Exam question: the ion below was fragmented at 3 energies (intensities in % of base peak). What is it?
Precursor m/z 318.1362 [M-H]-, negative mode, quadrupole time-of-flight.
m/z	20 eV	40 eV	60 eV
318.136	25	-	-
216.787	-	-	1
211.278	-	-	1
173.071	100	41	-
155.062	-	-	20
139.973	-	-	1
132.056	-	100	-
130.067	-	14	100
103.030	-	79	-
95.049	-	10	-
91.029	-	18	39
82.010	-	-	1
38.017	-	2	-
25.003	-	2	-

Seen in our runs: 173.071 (C10H9N2O-) tops the low-energy scan, 130.067 (C9H8N-) tops the high-energy scan.
{"formula": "C18H17N5O", "smiles": "Cc1ccc2cc(C(=O)NCCc3nnc4ccccn34)[nH]c2c1"}
